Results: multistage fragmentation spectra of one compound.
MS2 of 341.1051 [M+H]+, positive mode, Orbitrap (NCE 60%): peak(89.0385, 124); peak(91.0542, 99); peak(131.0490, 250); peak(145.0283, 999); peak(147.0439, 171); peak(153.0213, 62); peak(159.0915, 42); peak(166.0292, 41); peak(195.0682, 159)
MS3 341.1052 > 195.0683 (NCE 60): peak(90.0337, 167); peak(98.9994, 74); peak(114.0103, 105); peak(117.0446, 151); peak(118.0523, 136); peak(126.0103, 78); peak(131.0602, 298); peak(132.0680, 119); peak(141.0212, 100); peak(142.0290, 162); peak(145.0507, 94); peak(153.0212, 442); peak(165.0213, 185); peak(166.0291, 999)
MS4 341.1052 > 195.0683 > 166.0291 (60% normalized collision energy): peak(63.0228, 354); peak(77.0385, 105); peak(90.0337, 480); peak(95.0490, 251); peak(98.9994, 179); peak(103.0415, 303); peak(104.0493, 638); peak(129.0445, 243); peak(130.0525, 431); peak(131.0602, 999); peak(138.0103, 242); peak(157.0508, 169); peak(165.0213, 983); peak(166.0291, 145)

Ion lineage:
C19H18ClN2O2+ -(C9H6O2)-> C10H12ClN2+ -(C2H5)-> C8H7ClN2+
Formula: C19H17ClN2O2
Smiles: O=C(Nc1cccc(Cl)c1N1CCCC1)c1cc2ccccc2o1
